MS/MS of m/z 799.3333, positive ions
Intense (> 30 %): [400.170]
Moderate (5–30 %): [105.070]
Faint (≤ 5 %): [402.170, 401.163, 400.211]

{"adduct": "[2M+H]+", "neutral_mass": "399.1617", "formula": "C21H25N3O3S", "smiles": "O=C(Nc1ccc(OCCc2ccccc2)nc1)N1CCC2CCC(C1)S2=O", "instrument": "Bruker timsTOF Pro 2", "collision_energy": "40 eV", "ccs": "263.5"}
